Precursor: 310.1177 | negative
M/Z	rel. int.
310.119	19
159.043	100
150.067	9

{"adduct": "[M-H]-", "neutral_mass": "311.1245", "candidate_formulas": "C10H22FN5OS2 (0.0 ppm), C15H16F3N3O (+1.4 ppm), C10H14FN9O2 (-1.5 ppm), C12H26ClN3S2 (-2.2 ppm), C12H20F3N3OS (-9.5 ppm); 36 CHNOPSFCl formulas within 10 ppm", "formula": "C15H16F3N3O", "fragments": "159.043 C8H6F3-; 150.067 C7H8N3O-", "name": "2-(1H-imidazol-1-yl)-N-{1-[2-(trifluoromethyl)phenyl]propan-2-yl}acetamide", "smiles": "FC(F)(F)c1ccccc1CC(C)NC(=O)Cn1ccnc1", "instrument": "Bruker timsTOF Pro 2", "collision_energy": "20/40 eV combined", "ccs": "167.3"}
